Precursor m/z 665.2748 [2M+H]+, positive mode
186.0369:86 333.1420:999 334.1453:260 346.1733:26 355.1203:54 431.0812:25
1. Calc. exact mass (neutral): 332.1336
2. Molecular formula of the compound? C18H18F2N2O2
3. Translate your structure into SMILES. CC1c2ccccc2CCN1C(=O)c1cccnc1OCC(F)F
4. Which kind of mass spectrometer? Bruker timsTOF Pro 2
5. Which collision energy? 40 eV
6. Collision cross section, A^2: 237.9
